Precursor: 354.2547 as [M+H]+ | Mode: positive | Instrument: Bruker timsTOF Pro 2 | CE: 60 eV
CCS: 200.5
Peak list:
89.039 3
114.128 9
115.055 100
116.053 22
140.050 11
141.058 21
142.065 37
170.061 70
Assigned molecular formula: C22H31N3O. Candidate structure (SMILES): CCC1CCCN(C(C)(C)CNC(=O)c2ccc(C3(C#N)CC3)cc2)C1.
